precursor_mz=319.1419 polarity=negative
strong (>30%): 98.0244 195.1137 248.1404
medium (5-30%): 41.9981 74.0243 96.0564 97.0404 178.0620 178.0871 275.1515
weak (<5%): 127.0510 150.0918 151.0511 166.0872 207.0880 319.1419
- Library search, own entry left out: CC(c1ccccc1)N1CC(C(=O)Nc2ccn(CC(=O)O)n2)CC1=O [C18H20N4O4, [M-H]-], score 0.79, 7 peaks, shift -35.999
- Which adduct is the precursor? [M-H]-
- Candidate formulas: C15H26ClFN2S (+0.8 ppm), C15H20N4O4 (+2.3 ppm), C13H22F2N4OS (+2.9 ppm), C13H25FN4S2 (-4.0 ppm), C9H22F2N4O6 (-4.9 ppm); 16 CHNOPSFCl formulas within 5 ppm
- Predicted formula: C15H20N4O4
- Assign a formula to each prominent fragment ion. 275.1515 C14H19N4O2-; 195.1137 C10H15N2O2-; 178.0871 C10H12NO2-; 98.0244 C4H4NO2-; 97.0404 C4H5N2O-
- Predicted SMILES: O=C(O)Cn1cc(NC(=O)C2CC(=O)N(C3CCCC3)C2)cn1
- Which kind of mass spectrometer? Orbitrap ID-X
- Which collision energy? 30% (normalized)
